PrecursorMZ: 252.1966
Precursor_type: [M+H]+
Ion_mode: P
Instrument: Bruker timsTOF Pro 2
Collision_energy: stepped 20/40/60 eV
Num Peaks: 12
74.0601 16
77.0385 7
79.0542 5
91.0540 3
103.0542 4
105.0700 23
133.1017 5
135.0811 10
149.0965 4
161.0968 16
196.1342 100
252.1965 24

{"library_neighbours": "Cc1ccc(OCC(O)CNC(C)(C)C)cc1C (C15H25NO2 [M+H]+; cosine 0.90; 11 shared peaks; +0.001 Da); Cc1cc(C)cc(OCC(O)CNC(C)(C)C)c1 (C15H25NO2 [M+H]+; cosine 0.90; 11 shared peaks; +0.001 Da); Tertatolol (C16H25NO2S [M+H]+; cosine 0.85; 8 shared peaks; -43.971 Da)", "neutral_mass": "251.1885", "candidate_formulas": "C8H25N7S (+0.4 ppm), C15H25NO2 (+3.2 ppm), C10H26ClN5 (+6.6 ppm), C8H22FN7O (+9.3 ppm); 5 CHNOPSFCl formulas within 10 ppm", "formula": "C15H25NO2", "fragments": "196.1342 C11H18NO2+; 161.0968 C11H13O+; 135.0811 C9H11O+; 133.1017 C10H13+; 105.0700 C8H9+; 79.0542 C6H7+; 77.0385 C6H5+; 74.0601 C3H8NO+", "smiles": "Cc1cccc(C)c1OCC(O)CNC(C)(C)C"}
